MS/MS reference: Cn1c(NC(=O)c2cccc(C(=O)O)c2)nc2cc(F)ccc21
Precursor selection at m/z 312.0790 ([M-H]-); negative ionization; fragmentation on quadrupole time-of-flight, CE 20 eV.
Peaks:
[[268.0890, 100]; [312.0786, 66]; [250.0783, 9]; [164.0631, 9]]
CCS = 173.8
